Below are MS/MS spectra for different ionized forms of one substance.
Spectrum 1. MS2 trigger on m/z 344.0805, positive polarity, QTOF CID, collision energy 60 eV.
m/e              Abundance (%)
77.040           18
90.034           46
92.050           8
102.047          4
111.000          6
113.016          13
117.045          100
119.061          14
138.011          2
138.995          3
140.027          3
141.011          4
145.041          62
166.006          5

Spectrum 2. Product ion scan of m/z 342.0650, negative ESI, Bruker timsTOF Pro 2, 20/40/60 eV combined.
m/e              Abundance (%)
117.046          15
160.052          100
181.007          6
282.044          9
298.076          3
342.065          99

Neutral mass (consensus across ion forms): 343.0732 from 344.0805 as [M+H]+, 343.0723 from 342.0650 as [M-H]-
FORMULA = C17H14ClN3O3
FRAGMENTS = from the [M-H]- precursor, 282.044 C15H9ClN3O-; 181.007 C9H6ClO2-; 160.052 C8H6N3O-; 117.046 C7H5N2-
SMILES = O=C(O)CC(NC(=O)c1ccc2[nH]ncc2c1)c1cccc(Cl)c1
